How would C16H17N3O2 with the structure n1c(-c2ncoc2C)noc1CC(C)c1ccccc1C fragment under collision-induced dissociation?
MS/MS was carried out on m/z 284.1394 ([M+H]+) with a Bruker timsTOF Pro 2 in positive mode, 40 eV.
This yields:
(77.040, 2.2),
(91.055, 20.5),
(97.041, 3.4),
(103.055, 4.5),
(104.063, 3.2),
(105.071, 6.1),
(117.071, 17.5),
(119.086, 100.0),
(124.051, 3.9)
CCS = 160.3
